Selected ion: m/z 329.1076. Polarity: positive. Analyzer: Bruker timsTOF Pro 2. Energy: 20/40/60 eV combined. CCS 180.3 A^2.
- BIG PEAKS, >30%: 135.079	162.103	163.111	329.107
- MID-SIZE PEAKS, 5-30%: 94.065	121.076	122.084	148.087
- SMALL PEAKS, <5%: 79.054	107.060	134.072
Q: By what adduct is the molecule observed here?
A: [M+H]+
Q: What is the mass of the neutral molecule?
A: 328.0994
Q: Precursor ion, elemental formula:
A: C16H17N4O2S+
Q: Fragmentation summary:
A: 162.103 C9H12N3+, 148.087 C8H10N3+, 134.072 C7H8N3+, 122.084 C7H10N2+, 121.076 C7H9N2+
Q: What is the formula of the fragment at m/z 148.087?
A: C8H10N3+
Q: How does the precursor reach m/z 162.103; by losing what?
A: C7H5NO2S
Q: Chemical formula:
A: C16H16N4O2S
Q: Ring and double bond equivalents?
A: 11
Q: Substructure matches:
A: aniline nitrogen; nitrile; sulfonamide; benzene ring; pyrimidine
Q: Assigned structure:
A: Cc1nc(NS(=O)(=O)c2ccc(C#N)cc2)nc2c1CCCC2
